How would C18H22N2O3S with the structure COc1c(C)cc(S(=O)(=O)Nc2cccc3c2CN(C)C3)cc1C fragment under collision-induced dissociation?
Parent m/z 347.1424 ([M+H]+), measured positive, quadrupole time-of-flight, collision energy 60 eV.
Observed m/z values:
91.054  5 C7H7+ / 106.066  16 C7H8N+ / 116.050  8 C8H6N+ / 117.058  5 C8H7N+ / 118.065  10 C8H8N+ / 119.073  11 C8H9N+ / 132.068  12 C8H8N2+ / 133.076  100 C8H9N2+ / 147.092  7 C9H11N2+ / 148.100  3 C9H12N2+
